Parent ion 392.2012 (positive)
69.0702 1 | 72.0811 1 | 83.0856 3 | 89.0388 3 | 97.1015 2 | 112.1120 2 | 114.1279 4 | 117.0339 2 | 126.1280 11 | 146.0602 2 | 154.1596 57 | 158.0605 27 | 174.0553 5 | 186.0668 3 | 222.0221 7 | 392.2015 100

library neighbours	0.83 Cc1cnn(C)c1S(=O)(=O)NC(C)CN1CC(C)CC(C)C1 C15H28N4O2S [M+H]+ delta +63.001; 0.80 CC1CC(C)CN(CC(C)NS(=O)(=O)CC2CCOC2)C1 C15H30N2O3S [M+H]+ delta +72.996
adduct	[M+H]+
formula	C20H29N3O3S
smiles	N1(CC(C)NS(=O)(=O)c2ccc(-c3coc(C)n3)cc2)CC(C)CC(C)C1
instrument	Bruker timsTOF Pro 2
collision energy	stepped 20/40/60 eV
ccs	198.0
